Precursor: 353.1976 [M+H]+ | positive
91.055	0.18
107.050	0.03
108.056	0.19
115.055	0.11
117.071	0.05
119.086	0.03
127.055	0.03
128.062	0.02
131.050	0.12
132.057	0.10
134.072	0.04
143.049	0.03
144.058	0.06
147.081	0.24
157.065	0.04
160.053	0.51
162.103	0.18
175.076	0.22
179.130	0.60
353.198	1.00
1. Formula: C20H24N4O2
2. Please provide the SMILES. COc1ccccc1C1CC1C(=O)NC1CCN(c2cccnn2)CC1
3. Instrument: Bruker timsTOF Pro 2
4. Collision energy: 20/40/60 eV combined
5. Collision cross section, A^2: 186.1
